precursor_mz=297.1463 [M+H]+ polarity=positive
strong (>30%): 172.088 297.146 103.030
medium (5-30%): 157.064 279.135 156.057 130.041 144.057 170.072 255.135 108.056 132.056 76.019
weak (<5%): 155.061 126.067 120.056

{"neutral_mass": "296.1386", "candidate_formulas": "C12H25FN2OS2 (-0.7 ppm), C15H16N6O (+1.6 ppm), C11H21FN2O6 (+2.2 ppm); 30 CHNOPSFCl formulas within 10 ppm", "formula": "C15H16N6O", "fragments": "279.135 C15H15N6+, 255.135 C13H15N6+, 172.088 C10H10N3+, 170.072 C10H8N3+, 156.057 C9H6N3+, 144.057 C8H6N3+, 130.041 C7H4N3+, 103.030 C6H3N2+", "smiles": "CC(=O)Nc1ccn(C2CCN(c3ccc(C#N)cn3)C2)n1", "name": "N-{1-[1-(5-cyanopyridin-2-yl)pyrrolidin-3-yl]-1H-pyrazol-3-yl}acetamide", "instrument": "Bruker timsTOF Pro 2", "collision_energy": "stepped 20/40/60 eV", "ccs": "166.5"}
